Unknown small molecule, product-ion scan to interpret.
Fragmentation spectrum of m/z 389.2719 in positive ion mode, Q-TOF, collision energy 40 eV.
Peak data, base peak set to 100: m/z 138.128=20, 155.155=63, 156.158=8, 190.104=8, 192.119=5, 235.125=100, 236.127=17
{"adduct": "[M+H]+", "formula": "C22H33FN4O", "smiles": "O=C(NCC1CNCCC1c1ccc(F)cc1)N1CCC2(CCNCC2)CC1", "name": "rac-N-{[(3R,4R)-4-(4-fluorophenyl)piperidin-3-yl]methyl}-3,9-diazaspiro[5.5]undecane-3-carboxamide"}
